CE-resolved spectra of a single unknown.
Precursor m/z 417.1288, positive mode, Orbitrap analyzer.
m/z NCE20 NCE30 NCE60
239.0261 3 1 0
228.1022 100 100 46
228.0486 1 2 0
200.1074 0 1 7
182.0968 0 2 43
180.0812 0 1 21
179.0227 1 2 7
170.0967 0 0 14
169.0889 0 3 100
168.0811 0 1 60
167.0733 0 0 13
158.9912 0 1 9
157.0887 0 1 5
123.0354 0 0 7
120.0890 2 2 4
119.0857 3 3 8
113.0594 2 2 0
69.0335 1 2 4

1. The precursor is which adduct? [M+H]+
2. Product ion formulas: 228.1022 C14H14NO2+, 182.0968 C13H12N+, 180.0812 C13H10N+, 170.0967 C12H12N+, 168.0811 C12H10N+
3. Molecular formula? C21H21FN2O4S
4. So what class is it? Carbazoles
5. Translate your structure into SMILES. CN(C1CCc2c(c3ccccc3n2CC(=O)O)C1)S(=O)(=O)c1ccc(F)cc1
